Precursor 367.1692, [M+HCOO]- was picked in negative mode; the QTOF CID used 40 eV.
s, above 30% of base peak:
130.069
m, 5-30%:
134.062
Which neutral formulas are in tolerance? C12H27ClN6S (+1.1 ppm), C17H26N2O2S (-1.6 ppm), C13H26N2O7 (-9.3 ppm); 29 CHNOPSFCl formulas within 10 ppm
Assigned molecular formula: C17H26N2O2S
Key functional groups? alcohol; urea; thioether; benzene ring
SMILES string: CC1(CNC(=O)NC(CCCO)c2ccccc2)CCCS1
Identify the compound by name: 1-(4-hydroxy-1-phenylbutyl)-3-[(2-methylthiolan-2-yl)methyl]urea
